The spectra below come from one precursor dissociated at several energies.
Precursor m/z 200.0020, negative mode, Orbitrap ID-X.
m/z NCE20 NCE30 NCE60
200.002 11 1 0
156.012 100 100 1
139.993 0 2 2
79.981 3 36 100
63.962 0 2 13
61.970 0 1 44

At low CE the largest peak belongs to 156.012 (C6H6NO2S-); by high CE, 79.981 (H2NO2S-) is largest.
Question: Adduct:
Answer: [M-H]-
Question: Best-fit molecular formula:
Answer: C7H7NO4S
Question: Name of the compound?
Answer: 4-Sulfamoylbenzoic acid
Question: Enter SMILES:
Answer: NS(=O)(=O)c1ccc(C(=O)O)cc1
